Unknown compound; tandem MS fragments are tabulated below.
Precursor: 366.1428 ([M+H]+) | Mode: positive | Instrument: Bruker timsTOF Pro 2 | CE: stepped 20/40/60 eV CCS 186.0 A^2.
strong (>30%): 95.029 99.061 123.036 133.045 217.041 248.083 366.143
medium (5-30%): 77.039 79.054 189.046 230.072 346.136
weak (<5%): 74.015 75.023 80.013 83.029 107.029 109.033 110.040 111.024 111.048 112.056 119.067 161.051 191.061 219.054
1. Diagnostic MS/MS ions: 77.039 = phenyl
2. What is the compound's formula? C18H18F3N3O2
3. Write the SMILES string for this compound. CN(C(=O)c1ccc(=O)n(-c2ccccc2F)n1)C1CCC(F)(F)CC1
4. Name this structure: N-(4,4-difluorocyclohexyl)-1-(2-fluorophenyl)-N-methyl-6-oxo-1,6-dihydropyridazine-3-carboxamide
